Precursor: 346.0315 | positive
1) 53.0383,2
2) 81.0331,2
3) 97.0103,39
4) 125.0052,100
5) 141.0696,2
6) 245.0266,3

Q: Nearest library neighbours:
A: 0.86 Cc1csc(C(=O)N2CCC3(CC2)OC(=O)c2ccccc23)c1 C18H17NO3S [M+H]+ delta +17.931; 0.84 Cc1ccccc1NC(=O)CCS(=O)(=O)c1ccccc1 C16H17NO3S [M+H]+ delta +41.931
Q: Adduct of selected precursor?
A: [M+H]+
Q: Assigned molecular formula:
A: C15H11N3O3S2
Q: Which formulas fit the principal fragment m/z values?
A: 125.0052 C6H5OS+; 97.0103 C5H5S+
Q: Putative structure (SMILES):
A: O=C(Nc1nncs1)c1ccc(S(=O)(=O)c2ccccc2)cc1
Q: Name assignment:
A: 4-Benzenesulfonyl-N-[1,3,4]thiadiazol-2-yl-benzamide
Q: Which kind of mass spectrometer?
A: Orbitrap ID-X
Q: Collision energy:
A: 60% (normalized)
